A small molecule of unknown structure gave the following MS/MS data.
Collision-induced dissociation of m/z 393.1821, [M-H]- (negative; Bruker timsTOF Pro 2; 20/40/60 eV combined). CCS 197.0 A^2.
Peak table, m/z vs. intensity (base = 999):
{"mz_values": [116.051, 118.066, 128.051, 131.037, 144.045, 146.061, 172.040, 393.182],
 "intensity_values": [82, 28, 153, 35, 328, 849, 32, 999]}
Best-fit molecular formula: C23H26N2O4
Elucidated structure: O=C1CC(C(=O)NCc2ccc(COC3CCOCC3)cc2)c2ccccc2N1
